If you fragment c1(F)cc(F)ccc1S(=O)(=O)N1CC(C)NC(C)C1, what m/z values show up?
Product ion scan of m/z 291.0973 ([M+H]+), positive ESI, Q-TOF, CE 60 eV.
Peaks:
- DOMINANT [above 30% of base peak]: 99.0924
- INTERMEDIATE [5-30%]: 72.0813 113.1079
- MINOR [below 5%]: 70.0656 71.0735 101.0204 113.0200
